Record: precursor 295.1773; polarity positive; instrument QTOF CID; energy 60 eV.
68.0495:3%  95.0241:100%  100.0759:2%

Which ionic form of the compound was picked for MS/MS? [M+H]+
Q: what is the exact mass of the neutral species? 294.1692
Which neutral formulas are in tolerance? C11H23FN4O4 (-1.1 ppm), C14H22N4O3 (+2.8 ppm), C14H30O2S2 (+4.4 ppm), C13H26O7 (+7.4 ppm), C9H20F2N8O (-9.5 ppm); 14 CHNOPSFCl formulas within 10 ppm
Which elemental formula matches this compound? C14H22N4O3
Precursor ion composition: C14H23N4O3+
Enter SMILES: c1nn(C(C)(C)C)cc1C(=O)N1CC(OC)CC1C(N)=O
